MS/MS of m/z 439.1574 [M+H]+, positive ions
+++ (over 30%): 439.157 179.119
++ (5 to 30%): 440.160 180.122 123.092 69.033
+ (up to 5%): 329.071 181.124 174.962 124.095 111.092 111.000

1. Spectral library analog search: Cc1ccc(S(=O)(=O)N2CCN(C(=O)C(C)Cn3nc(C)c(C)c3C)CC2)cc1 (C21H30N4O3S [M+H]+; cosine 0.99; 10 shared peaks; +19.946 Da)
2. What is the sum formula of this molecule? C20H27ClN4O3S
3. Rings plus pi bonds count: 9
4. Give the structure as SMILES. Cc1nn(CC(C)C(=O)N2CCN(S(=O)(=O)c3ccc(Cl)cc3)CC2)c(C)c1C
5. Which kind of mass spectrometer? Bruker timsTOF Pro 2
6. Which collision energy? 20/40/60 eV combined
7. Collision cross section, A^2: 196.9
